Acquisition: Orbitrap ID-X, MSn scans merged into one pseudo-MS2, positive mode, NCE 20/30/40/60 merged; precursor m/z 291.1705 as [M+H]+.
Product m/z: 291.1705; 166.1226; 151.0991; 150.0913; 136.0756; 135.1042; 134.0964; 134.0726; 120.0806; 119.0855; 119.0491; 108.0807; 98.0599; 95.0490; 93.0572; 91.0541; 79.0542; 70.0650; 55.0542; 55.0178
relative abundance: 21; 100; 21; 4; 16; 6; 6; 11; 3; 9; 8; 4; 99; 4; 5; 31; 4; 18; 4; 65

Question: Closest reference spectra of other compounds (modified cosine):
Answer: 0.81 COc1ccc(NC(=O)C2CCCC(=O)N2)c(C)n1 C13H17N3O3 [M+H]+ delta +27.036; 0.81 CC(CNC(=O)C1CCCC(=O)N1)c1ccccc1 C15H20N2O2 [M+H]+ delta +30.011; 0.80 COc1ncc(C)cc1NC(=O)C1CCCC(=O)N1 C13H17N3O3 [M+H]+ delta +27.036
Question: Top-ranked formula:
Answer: C16H22N2O3
Question: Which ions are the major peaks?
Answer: 166.1226 C10H16NO+; 151.0991 C9H13NO+; 135.1042 C9H13N+; 134.0726 C9H10O+; 119.0855 C9H11+; 98.0599 C5H8NO+; 70.0650 C4H8N+; 55.0178 C3H3O+
Question: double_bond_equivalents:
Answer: 7
Question: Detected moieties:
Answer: amide, lactam, methoxy, benzene ring
Question: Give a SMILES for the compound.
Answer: COc1cc(C)c(NC(=O)C2CCCC(=O)N2)c(C)c1C
